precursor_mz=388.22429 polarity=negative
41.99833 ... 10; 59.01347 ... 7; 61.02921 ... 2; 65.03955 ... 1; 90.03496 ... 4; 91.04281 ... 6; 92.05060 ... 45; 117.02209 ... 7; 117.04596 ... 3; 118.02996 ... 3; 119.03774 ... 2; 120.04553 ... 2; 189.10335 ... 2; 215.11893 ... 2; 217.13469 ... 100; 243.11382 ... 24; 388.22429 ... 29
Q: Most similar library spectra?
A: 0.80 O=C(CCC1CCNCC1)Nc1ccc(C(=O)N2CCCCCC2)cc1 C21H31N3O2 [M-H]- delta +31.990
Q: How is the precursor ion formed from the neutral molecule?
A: [M-H]-
Q: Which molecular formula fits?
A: C21H31N3O4
Q: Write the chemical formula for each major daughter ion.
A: 243.11382 C14H15N2O2-, 217.13469 C13H17N2O-, 117.02209 C7H3NO-, 92.05060 C6H6N-, 91.04281 C6H5N-, 90.03496 C6H4N-, 59.01347 C2H3O2-, 41.99833 CNO-
Q: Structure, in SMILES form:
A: O=C(Nc1ccc(C(=O)N2CCCCCC2)cc1)N1CCC(OCCO)CC1
Q: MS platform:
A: Orbitrap ID-X, MSn scans merged into one pseudo-MS2
Q: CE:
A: NCE 20/40/45/60 merged
